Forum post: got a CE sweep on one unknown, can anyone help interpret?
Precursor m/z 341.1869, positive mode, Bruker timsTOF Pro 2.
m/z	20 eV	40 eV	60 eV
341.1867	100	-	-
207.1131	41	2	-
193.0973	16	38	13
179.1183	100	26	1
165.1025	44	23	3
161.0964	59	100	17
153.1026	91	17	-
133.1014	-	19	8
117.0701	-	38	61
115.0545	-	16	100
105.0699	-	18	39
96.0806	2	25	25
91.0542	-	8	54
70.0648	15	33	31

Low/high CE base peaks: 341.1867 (C20H25N2O3+) / 115.0545 (C9H7+).
1. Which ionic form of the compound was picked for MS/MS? [M+H]+
2. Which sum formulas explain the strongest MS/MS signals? 207.1131 C11H15N2O2+; 193.0973 C10H13N2O2+; 179.1183 C10H15N2O+; 165.1025 C9H13N2O+; 161.0964 C11H13O+; 153.1026 C8H13N2O+; 133.1014 C10H13+; 117.0701 C9H9+
3. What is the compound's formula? C20H24N2O3
4. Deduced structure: C1CCN(C(=O)C(C)Oc2ccc3c(c2)CCC3)C1c1cc(C)on1
